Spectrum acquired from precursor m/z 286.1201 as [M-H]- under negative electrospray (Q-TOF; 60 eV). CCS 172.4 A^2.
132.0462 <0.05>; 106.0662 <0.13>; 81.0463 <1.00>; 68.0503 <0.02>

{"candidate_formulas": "C15H17N3O3 (+1.3 ppm), C10H20F3N3OS (-1.9 ppm), C15H17F4N (-8.1 ppm), C8H22N3O6P (+9.6 ppm); 29 CHNOPSFCl formulas within 10 ppm", "formula": "C15H17N3O3", "precursor_ion": "C15H16N3O3-", "fragments": "132.0462 C8H6NO-, 106.0662 C7H8N-, 81.0463 C4H5N2-", "smiles": "CCn1nc(C)cc1C(=O)Nc1ccc(C(=O)O)c(C)c1"}
